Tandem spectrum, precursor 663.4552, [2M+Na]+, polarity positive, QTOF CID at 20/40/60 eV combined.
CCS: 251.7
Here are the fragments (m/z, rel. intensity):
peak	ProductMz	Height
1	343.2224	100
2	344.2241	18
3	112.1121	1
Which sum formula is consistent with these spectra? C16H28N6O
Molecular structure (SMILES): CCN1CCCC1CN(CCN(C)C)C(=O)c1cncnc1N
